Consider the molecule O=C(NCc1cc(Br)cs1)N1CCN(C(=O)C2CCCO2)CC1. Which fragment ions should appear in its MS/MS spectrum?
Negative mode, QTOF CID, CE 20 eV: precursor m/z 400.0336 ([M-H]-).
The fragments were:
160.905; 0.27 / 183.110; 0.59 / 183.115; 1.00 / 215.914; 0.12 / 400.035; 0.56
CCS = 193.1
